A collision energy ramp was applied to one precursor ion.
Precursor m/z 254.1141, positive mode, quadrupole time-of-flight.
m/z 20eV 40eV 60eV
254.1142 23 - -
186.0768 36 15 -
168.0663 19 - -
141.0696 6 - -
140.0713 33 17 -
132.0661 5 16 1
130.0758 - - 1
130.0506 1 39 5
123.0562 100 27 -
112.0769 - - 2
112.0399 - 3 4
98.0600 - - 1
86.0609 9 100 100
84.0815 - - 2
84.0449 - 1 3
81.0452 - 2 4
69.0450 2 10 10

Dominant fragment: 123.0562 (C6H7N2O+) at low energy, 86.0609 (C4H8NO+) at high energy.
ADDUCT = [M+H]+
FRAGMENTS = 186.0768 C8H12NO4+; 168.0663 C8H10NO3+; 140.0713 C7H10NO2+; 132.0661 C5H10NO3+; 130.0506 C5H8NO3+; 123.0562 C6H7N2O+; 86.0609 C4H8NO+; 69.0450 C3H5N2+
FORMULA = C11H15N3O4
SMILES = O=C(O)C1COCCN1C(=O)CCn1cccn1
